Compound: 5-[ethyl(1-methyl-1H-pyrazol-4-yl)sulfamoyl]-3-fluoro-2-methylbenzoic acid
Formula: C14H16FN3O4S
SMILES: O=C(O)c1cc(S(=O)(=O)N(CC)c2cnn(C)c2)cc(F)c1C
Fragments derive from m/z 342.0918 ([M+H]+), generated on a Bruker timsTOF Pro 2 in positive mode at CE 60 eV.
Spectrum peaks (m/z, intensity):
>30%:
110.072
5-30%:
69.045	83.061	93.045	108.038	124.088
<5%:
81.045	82.053	83.029	96.056	107.030	136.032
Ion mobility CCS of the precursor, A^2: 175.6
